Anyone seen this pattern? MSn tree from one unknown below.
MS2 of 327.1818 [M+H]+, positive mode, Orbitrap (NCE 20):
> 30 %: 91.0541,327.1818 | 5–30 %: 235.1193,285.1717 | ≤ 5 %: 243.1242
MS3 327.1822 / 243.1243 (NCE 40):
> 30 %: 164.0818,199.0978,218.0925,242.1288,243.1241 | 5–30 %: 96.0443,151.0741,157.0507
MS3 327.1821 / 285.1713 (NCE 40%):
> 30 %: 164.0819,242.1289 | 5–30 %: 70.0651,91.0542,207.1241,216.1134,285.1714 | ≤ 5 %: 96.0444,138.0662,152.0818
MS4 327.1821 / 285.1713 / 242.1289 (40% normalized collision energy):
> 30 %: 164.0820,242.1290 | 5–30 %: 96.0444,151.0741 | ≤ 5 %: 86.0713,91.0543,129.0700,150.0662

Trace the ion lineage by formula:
C18H23N4O2+, minus C2H2O gives C16H21N4O+, minus C2H5N gives C14H16N3O+
Formula: C18H22N4O2
Smiles: C1CN(C(C)=O)CCN1c1nc(C)cc(OCc2ccccc2)n1
